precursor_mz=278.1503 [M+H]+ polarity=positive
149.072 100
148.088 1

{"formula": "C14H19N3O3", "precursor_ion": "C14H20N3O3+", "fragments": "149.072 C8H9N2O+", "rdbe": "7", "smiles": "O=C(NC1CCC(C(=O)O)C1)c1n[nH]c2c1CCCC2", "instrument": "Bruker timsTOF Pro 2", "collision_energy": "40 eV", "ccs": "163.5"}
